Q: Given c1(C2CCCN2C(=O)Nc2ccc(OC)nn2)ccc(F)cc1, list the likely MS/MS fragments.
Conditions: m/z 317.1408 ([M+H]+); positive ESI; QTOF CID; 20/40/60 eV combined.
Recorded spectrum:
30-100%: 317.143, 126.067, 149.077, 109.046, 152.047. 5-30%: 111.044, 166.104, 192.083, 134.053, 127.063, 129.071, 147.062. 0-5%: 164.088, 133.046, 83.031, 121.046, 124.054.
